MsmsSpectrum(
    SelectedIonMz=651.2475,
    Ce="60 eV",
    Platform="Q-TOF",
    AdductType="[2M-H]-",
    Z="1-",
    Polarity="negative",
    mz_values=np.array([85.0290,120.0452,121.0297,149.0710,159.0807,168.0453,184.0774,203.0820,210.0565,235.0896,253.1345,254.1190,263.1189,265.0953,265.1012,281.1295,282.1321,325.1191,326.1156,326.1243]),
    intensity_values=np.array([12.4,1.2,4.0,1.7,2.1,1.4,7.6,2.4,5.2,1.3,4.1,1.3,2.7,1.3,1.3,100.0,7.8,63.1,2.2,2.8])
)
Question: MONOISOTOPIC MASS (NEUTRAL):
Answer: 326.1267
Question: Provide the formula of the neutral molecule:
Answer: C18H18N2O4
Question: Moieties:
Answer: carboxylic acid; amide; benzene ring; pyrrolidine
Question: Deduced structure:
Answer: O=C(O)C1CCCN1C(=O)c1nc(-c2ccccc2)oc1C1CC1
